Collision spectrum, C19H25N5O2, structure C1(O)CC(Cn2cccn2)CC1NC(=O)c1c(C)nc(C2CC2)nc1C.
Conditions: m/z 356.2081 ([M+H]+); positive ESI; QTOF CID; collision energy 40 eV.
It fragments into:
m/z (Th), height, Ion
79.055, 3, C6H7+
106.066, 6, C7H8N+
107.061, 2, C6H7N2+
108.045, 4, C6H6NO+
147.092, 49, C9H11N2+
175.087, 100, C10H11N2O+
